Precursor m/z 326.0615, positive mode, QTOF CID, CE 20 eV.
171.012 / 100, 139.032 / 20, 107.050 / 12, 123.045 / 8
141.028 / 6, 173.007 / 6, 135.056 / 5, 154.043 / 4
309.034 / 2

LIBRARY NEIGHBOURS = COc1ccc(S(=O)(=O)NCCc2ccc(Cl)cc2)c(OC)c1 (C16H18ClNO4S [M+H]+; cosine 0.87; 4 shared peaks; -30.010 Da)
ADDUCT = [M+H]+
CANDIDATE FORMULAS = C15H16ClNO3S (+0.9 ppm), C7H14F3N3O6S (-4.1 ppm), C9H11N9OS2 (+4.4 ppm), C12H15F3NO2PS (+8.9 ppm), C12H11F4NO5 (-9.6 ppm); 84 CHNOPSFCl formulas within 10 ppm
FORMULA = C15H16ClNO3S
FRAGMENTS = 171.012 C7H7O3S+, 154.043 C8H9ClN+, 139.032 C8H8Cl+, 107.050 C7H7O+
RDBE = 8
SMILES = N(CCc1cccc(Cl)c1)S(=O)(=O)c1ccc(OC)cc1
